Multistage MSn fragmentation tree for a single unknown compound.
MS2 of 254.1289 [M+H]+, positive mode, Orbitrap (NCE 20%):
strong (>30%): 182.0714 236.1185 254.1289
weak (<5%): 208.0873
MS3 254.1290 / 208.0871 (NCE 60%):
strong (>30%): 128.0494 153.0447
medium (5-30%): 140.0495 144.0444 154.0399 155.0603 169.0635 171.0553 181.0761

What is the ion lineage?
C15H16N3O+, minus C2H6O gives C13H10N3+
Formula	C15H15N3O
Smiles	c1(N2CCC(O)CC2)nc2ccccc2cc1C#N
